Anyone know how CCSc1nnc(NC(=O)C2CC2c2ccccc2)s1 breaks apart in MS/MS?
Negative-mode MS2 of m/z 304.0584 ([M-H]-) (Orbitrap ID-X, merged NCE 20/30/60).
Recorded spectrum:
DOMINANT | 185.071
INTERMEDIATE | 41.014 117.070 [C9H9-] 304.057 [C14H14N3OS2-]
MINOR | 57.975 143.049 275.018 [C12H9N3OS2-]
